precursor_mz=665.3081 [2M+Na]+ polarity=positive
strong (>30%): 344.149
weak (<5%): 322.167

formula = C18H19N5O
fragments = 344.149 C18H19N5NaO+
instrument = Bruker timsTOF Pro 2
collision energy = 40 eV
ccs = 242.9
